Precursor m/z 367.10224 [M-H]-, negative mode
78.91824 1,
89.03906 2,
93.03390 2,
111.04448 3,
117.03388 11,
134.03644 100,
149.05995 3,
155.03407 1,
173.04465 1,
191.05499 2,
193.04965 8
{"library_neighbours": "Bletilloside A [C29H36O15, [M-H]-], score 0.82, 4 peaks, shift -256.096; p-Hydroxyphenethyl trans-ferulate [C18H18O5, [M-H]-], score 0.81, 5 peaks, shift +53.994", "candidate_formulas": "C11H18F6N4OS (-2.8 ppm), C17H20O9 (-3.3 ppm), C13H16F4N4O4 (-3.4 ppm), C11H24ClF2N2O5P (+4.3 ppm); 65 CHNOPSFCl formulas within 5 ppm", "formula": "C17H20O9", "np_class": "Shikimates and Phenylpropanoids; Phenylpropanoids (C6-C3); Cinnamic acids and derivatives", "groups": "carboxylic acid, ester, phenol, alcohol, methoxy, benzene ring", "smiles": "COc1cc(C=CC(=O)OC2CC(O)(C(=O)O)CC(O)C2O)ccc1O", "name": "3-Feruloylquinic acid", "reported_from": "Coffea canephora, Artemisia annua, Prunus cerasus and others", "instrument": "Orbitrap ID-X", "collision_energy": "NCE 60"}
